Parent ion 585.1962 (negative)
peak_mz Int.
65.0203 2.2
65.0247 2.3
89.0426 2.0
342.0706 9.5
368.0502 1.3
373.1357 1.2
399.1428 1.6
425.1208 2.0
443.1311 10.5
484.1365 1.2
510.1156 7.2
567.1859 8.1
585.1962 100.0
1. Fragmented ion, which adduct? [M-H]-
2. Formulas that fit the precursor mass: C34H35ClN2O3S (-3.8 ppm), C19H45Cl2N6O4PS2 (-4.0 ppm), C32H29ClF2N6O (-4.2 ppm), C25H39ClF3N2O4PS (+4.4 ppm), C30H28ClFN8O2 (+4.6 ppm); 352 CHNOPSFCl formulas within 5 ppm
3. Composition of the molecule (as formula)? C34H35ClN2O3S
4. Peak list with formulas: 567.1859 C34H32ClN2O2S-
5. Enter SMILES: CC(C)(C)Sc1c(CC(C)(C)C(=O)O)n(Cc2ccc(Cl)cc2)c2ccc(OCc3ccc4ccccc4n3)cc12
6. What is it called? Quiflapon
7. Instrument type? Orbitrap ID-X
8. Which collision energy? NCE 20
